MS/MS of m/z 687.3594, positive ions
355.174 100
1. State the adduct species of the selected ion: [2M+Na]+
2. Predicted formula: C17H24N4O3
3. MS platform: Bruker timsTOF Pro 2
4. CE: stepped 20/40/60 eV
5. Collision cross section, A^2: 264.4
